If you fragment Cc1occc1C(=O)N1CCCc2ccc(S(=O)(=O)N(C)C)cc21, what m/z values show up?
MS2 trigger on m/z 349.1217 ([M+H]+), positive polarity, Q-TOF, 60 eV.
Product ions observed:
- over 30%: 109.0288 [C6H5O2+] 156.0813 [C11H10N+]
- 5 to 30%: 128.0625 129.0699 130.0670 154.0656 [C11H8N+] 166.0659 [C12H8N+] 168.0809 [C12H10N+] 169.0878 184.0763 [C12H10NO+] 184.1129 [C13H14N+] 194.0961 [C14H12N+]
- up to 5%: 115.0543 [C9H7+] 141.0613 [C7H11NS+] 175.0867 179.0736 192.0818 [C14H10N+] 193.0879 207.0679 212.0714 [C13H10NO2+]
Collision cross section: 176.6
